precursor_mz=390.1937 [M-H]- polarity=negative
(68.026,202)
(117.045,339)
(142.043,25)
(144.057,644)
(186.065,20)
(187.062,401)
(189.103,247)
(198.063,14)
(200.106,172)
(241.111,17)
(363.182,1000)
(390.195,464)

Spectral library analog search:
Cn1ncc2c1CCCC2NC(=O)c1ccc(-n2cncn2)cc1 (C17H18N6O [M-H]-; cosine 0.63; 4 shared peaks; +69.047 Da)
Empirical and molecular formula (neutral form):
C22H25N5O2
Precursor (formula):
C22H24N5O2-
Structural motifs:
amide, alcohol, tertiary amine, benzene ring, piperidine
Structure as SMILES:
O=C(NC1CCN(Cc2ccccc2)CC1CO)c1cccc(-n2cncn2)c1
Instrument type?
Bruker timsTOF Pro 2
Collision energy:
40 eV
CCS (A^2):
206.6
